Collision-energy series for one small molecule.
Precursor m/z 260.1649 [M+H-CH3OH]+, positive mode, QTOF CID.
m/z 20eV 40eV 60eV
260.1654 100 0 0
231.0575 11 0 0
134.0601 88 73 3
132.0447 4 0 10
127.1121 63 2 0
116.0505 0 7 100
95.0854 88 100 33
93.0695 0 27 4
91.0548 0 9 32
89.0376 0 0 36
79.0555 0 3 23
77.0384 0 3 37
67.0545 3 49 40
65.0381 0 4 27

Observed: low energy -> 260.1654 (C16H22NO2+) base peak; high energy -> 116.0505 (C8H6N+) base peak.
{"formula": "C17H25NO3", "name": "N-(3-methoxy-2,2,3-trimethylcyclobutyl)-2-(methoxymethyl)benzamide", "smiles": "COCc1ccccc1C(=O)NC1CC(C)(OC)C1(C)C"}
